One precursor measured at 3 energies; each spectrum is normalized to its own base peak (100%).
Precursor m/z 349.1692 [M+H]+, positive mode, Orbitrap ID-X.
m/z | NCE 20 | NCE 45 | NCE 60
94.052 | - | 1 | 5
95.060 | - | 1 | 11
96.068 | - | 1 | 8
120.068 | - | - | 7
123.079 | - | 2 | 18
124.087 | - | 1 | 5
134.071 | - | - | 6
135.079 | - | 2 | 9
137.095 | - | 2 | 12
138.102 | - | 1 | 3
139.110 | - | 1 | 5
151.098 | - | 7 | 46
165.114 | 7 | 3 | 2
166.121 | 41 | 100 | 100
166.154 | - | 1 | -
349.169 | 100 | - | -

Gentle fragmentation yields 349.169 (C17H25N4O2S+) as the main ion, while stronger fragmentation makes 166.121 (C8H14N4+) the main ion.
FRAGMENTS: 166.121 C8H14N4+, 151.098 C7H11N4+, 137.095 C7H11N3+, 123.079 C6H9N3+
FORMULA: C17H24N4O2S
SMILES: N(C)(C)c1nc(C)c(NS(=O)(=O)c2cc(C)c(C)cc2C)c(C)n1
